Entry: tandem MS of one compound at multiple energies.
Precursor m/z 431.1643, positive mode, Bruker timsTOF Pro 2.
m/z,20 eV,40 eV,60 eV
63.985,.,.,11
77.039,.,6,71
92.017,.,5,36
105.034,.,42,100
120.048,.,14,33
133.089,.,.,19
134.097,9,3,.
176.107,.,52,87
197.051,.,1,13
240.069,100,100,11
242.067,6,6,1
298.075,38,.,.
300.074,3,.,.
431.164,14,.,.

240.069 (C11H14NO3S+) is most intense at low collision energy but is overtaken by 105.034 (C7H5O+) at high collision energy.
Which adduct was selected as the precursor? [M+H]+. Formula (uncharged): C22H26N2O5S. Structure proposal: CCN(CC)S(=O)(=O)c1ccc(C(=O)OCC(=O)N2c3ccccc3CC2C)cc1. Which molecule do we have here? 2-(2-methyl-2,3-dihydro-1H-indol-1-yl)-2-oxoethyl 4-(diethylsulfamoyl)benzoate.
